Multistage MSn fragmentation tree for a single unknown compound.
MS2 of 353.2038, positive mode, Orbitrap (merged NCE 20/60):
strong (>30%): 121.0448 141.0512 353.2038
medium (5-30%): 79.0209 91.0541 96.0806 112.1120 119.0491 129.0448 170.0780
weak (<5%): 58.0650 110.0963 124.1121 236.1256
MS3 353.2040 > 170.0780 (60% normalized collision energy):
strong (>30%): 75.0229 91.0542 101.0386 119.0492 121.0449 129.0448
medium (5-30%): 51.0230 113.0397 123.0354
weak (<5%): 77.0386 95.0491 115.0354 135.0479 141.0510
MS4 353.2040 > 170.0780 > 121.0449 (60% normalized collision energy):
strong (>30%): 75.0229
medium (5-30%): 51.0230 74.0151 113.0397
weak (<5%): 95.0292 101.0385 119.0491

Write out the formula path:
C19H27F2N2O2+ -(C10H17NO2)-> C9H10F2N+ -(CH4FN)-> C8H6F+
1. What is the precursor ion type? [M+H]+
2. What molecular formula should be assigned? C19H26F2N2O2
3. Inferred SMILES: CCN1CC2(CCN(CCc3cc(F)ccc3F)CC2)OC(C)C1=O
